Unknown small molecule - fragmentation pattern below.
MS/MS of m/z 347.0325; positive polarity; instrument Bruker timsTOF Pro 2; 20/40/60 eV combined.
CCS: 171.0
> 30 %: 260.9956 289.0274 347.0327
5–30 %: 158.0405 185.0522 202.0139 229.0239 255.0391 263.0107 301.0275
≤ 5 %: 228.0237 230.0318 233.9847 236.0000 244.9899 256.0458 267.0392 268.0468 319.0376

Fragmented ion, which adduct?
[M+H]+
Formula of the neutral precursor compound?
C16H11FN2O2S2
What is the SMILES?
O=C1OCCC1Sc1ncnc2scc(-c3ccc(F)cc3)c12
